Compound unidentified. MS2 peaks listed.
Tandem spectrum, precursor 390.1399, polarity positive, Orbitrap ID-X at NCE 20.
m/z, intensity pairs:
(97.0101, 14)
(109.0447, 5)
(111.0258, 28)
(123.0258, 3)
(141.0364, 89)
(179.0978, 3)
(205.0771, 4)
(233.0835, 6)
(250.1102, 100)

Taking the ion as [M+H]+, the neutral mass is 390.1399 - 1.0073 = 389.1326 Da.
Considering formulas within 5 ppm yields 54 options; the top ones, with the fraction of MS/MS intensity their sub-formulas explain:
C18H20FN5O2S +1.2 ppm, 100%
C15H21F2N5O3S -1.8 ppm, 100%
C17H22ClF2N3O3 +2.2 ppm, 100%
C16H22F2N3O4P +2.6 ppm, 100%
Coverage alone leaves C18H20FN5O2S and C15H21F2N5O3S tied. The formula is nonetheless C18H20FN5O2S (+1.2 ppm, RDBE 11).
With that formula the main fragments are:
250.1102 C11H13FN5O+, loss of C7H8OS
233.0835 C11H10FN4O+, loss of C7H11NOS
141.0364 C7H9OS+, loss of C11H12FN5O
123.0258 C7H7S+, loss of C11H14FN5O2
111.0258 C6H7S+, loss of C12H14FN5O2
109.0447 C7H6F+, loss of C11H15N5O2S; fluorobenzyl
97.0101 C5H5S+, loss of C13H16FN5O2
Fragmentation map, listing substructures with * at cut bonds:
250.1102 *NC(=O)Nc1nnn(Cc2ccccc2F)c1C
233.0835 *C(=O)Nc1nnn(Cc2ccccc2F)c1C
141.0364 *C(CCO)c1cccs1
123.0258 *CCC(*)c1cccs1
Spectrum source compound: Cc1c(NC(=O)NC(CCO)c2cccs2)nnn1Cc1ccccc1F, C18H20FN5O2S.
